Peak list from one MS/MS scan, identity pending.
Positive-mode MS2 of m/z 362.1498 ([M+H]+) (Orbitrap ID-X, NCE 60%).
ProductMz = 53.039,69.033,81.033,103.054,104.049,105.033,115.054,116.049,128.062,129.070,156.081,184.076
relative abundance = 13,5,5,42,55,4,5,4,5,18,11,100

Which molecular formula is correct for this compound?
C21H19N3O3
Canonical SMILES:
CNC(=O)c1cccc(NC(=O)c2nc(-c3ccccc3)oc2C2CC2)c1
